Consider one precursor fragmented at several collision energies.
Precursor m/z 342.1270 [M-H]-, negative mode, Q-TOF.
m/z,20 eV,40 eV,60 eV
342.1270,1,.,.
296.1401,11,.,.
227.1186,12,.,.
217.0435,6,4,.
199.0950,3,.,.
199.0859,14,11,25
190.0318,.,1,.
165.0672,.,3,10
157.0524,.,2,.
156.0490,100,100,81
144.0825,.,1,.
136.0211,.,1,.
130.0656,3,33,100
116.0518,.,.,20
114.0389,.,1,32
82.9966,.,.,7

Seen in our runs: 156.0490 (C7H10NOS-) tops the low-energy scan, 130.0656 (C9H8N-) tops the high-energy scan.
{"formula": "C18H21N3O2S", "smiles": "Cn1c(C(=O)N2CSCC2C(=O)NCC2CC2)cc2ccccc21"}
